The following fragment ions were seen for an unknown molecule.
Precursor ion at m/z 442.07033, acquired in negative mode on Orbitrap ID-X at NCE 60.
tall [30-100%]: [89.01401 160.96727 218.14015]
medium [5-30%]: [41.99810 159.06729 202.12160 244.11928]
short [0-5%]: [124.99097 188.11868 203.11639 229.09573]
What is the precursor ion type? [M+Cl]-
Give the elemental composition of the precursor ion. C17H19Cl3N7O-
Assign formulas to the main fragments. 244.11928 C12H14N5O-, 218.14015 C11H16N5-, 160.96727 C5H3Cl2N2-, 89.01401 C5HN2-, 41.99810 CNO-
If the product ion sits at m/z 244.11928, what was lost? C5H5Cl3N2
Characteristic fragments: 41.99810 = cyanate
Which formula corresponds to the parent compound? C17H19Cl2N7O
What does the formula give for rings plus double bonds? 11
Structure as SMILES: Cc1nn(C)c2nc(NNC(=O)Nc3cc(Cl)nc(Cl)c3)cc(C(C)C)c12
